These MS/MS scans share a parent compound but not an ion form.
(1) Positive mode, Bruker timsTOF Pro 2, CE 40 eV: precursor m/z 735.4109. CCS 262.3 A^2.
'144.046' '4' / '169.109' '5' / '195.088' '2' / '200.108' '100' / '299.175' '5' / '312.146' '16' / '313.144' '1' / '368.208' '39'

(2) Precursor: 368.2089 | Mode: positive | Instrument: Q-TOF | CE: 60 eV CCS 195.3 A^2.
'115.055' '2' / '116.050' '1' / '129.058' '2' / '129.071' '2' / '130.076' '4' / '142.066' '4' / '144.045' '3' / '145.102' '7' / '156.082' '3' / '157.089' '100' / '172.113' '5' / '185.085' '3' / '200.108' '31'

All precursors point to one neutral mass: 367.2018 from 735.4109 as [2M+H]+, 367.2016 from 368.2089 as [M+H]+.
Formula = C20H25N5O2
Fragments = from the [M+H]+ precursor, 200.108 C13H14NO+, 172.113 C12H14N+, 157.089 C11H11N+, 144.045 C9H6NO+
Smiles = CC(C)(C)c1ccc2cc(C(=O)N3CCOC(Cn4ccnn4)C3)[nH]c2c1
